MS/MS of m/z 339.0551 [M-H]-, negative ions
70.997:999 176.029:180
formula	C16H12N4O3S
precursor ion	C16H11N4O3S-
fragments	176.029 C8H6N3S-
groups	amide, benzene ring, thiazole, pyrimidine
smiles	c1ccnc(-c2nc(C)c(C(=O)Nc3ccc4c(c3)OCO4)s2)n1
instrument	Bruker timsTOF Pro 2
collision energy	40 eV
ccs	183.9
